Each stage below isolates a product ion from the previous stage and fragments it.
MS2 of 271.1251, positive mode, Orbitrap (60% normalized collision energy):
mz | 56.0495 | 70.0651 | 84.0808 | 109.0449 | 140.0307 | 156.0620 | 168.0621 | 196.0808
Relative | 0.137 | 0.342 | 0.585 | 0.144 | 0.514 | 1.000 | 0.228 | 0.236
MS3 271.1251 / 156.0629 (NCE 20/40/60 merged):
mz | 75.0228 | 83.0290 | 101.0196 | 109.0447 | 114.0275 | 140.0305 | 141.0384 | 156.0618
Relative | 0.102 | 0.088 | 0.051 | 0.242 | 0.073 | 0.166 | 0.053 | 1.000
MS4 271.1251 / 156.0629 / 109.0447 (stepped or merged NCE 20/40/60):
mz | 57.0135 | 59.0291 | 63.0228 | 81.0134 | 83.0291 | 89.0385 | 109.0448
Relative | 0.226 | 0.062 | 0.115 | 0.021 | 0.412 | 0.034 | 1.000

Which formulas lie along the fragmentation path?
C13H17F2N2O2+, minus C5H9NO2 gives C8H8F2N+, minus CH2FN gives C7H6F+
{"adduct": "[M+H]+", "formula": "C13H16F2N2O2", "smiles": "CC(C(=O)O)N1CCN(c2cc(F)ccc2F)CC1", "name": "2-[4-(2,5-difluorophenyl)piperazin-1-yl]propanoic acid"}
